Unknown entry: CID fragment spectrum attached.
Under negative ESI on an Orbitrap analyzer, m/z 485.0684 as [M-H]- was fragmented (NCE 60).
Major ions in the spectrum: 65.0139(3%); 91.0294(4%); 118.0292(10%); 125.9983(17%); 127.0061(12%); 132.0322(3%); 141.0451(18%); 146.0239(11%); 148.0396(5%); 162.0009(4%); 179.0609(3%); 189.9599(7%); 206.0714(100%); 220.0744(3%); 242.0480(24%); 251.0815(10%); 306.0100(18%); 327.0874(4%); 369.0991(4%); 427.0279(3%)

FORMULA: C22H19ClN4O5S
NAME: N-(5-CHLOROPYRIDIN-2-YL)-5-[5-(3,4-DIMETHOXYPHENYL)-1,3,4-OXADIAZOL-2-YL]-2-METHYLBENZENE-1-SULFONAMIDE
SMILES: COc1ccc(-c2nnc(-c3ccc(C)c(S(=O)(=O)Nc4ccc(Cl)cn4)c3)o2)cc1OC
